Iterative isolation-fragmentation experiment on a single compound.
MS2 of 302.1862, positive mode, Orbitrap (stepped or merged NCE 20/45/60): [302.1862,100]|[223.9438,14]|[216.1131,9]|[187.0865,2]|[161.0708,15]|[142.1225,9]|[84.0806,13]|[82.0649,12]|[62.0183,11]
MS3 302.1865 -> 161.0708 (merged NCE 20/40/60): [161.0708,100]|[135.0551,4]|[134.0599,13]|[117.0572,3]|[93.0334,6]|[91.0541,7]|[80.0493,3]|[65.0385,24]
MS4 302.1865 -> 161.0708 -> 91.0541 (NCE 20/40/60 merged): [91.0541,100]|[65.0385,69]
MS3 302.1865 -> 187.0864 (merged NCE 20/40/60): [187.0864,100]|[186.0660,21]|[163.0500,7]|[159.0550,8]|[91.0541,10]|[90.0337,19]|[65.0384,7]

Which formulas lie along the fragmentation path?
C17H24N3O2+ -(C8H15NO)-> C9H9N2O+ -(C2H2N2O)-> C7H7+
C17H24N3O2+ -(C6H13NO)-> C11H11N2O+
adduct: [M+H]+
formula: C17H23N3O2
smiles: c1ccc2oc(N3CCN(CC4CCCOC4)CC3)nc2c1
